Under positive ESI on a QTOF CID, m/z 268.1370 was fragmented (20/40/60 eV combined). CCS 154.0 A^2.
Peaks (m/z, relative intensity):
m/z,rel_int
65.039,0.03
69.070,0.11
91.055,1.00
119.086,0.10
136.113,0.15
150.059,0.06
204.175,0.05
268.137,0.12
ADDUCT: [M+H]+
FORMULA: C14H21NO2S
GROUPS: sulfonamide, benzene ring
SMILES: O=S(=O)(CCC1CC1)NCCCc1ccccc1
